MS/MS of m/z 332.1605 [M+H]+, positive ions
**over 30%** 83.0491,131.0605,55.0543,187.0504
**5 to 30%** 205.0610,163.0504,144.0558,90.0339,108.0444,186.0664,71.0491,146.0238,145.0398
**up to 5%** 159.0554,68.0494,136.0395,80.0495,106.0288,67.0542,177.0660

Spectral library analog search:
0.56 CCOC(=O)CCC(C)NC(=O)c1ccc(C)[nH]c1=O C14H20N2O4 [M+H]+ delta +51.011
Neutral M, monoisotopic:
331.1532
Formula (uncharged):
C17H21N3O4
Main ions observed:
187.0504 C10H7N2O2+, 186.0664 C10H8N3O+, 144.0558 C8H6N3+, 131.0605 C8H7N2+, 108.0444 C6H6NO+, 83.0491 C5H7O+, 71.0491 C4H7O+, 55.0543 C4H7+
Predicted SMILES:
CCOC1COCCC1NC(=O)c1cccn2c(=O)cc(C)nc12
Which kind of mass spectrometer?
Orbitrap ID-X
Energy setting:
60% (normalized)
